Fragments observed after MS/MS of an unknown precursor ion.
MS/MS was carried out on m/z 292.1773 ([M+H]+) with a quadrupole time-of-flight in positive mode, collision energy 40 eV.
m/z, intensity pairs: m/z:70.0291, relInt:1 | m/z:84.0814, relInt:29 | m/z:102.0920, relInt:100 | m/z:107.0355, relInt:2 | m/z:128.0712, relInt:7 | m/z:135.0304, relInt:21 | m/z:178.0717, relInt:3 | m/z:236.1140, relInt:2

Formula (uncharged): C14H21N5O2
What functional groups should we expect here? nitrile; urea; morpholine; pyrazole
Assigned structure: CC1CN(C(=O)Nc2nn(C(C)(C)C)cc2C#N)CCO1
Q: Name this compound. N-(1-tert-butyl-4-cyano-1H-pyrazol-3-yl)-2-methylmorpholine-4-carboxamide
